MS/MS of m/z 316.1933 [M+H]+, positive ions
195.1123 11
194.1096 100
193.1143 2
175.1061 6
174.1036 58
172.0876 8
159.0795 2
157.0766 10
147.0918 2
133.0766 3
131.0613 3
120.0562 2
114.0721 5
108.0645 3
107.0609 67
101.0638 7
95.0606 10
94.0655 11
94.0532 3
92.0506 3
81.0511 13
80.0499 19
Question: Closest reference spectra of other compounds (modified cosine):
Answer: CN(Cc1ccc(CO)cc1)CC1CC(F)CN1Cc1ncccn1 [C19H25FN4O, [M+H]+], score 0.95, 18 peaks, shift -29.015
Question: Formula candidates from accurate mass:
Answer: C17H22FN5 (+0.3 ppm), C9H26FN7O2S (+2.4 ppm), C11H27ClFN5O2 (+7.3 ppm), C13H28ClF2N3O (-9.1 ppm); 17 CHNOPSFCl formulas within 10 ppm
Question: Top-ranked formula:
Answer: C17H22FN5
Question: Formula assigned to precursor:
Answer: C17H23FN5+
Question: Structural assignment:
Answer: CN(Cc1cccnc1)CC1CC(F)CN1Cc1ncccn1
Question: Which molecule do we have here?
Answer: {[(2S,4S)-4-fluoro-1-[(pyrimidin-2-yl)methyl]pyrrolidin-2-yl]methyl}(methyl)[(pyridin-3-yl)methyl]amine
Question: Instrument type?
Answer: Bruker timsTOF Pro 2
Question: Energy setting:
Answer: 40 eV
Question: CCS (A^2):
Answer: 167.8
